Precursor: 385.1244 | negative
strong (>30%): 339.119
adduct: [M+HCOO]-
neutral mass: 340.1259
candidate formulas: C9H21FN8OS2 (-0.5 ppm), C18H25ClO2S (-0.5 ppm), C14H15F3N6O (+0.7 ppm), C10H17N10O2P (-3.4 ppm); 33 CHNOPSFCl formulas within 5 ppm
formula: C14H15F3N6O
fragments: 339.119 C14H14F3N6O-
smiles: O=C(C1CCc2n[nH]nc2C1)N1CCn2c(cnc2C(F)(F)F)C1
instrument: Orbitrap ID-X
collision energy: 15% (normalized)
